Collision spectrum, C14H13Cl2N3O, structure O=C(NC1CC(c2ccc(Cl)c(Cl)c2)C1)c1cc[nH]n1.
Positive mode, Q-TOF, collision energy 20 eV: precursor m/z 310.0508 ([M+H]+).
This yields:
(95.025,20%) <C4H3N2O+>
(112.052,17%) <C4H6N3O+>
(128.062,2%) <C10H8+>
(129.070,3%) <C10H9+>
(163.032,22%) <C10H8Cl+>
(164.040,39%) <C10H9Cl+>
(199.008,100%) <C10H9Cl2+>
(310.052,20%) <C14H14Cl2N3O+>
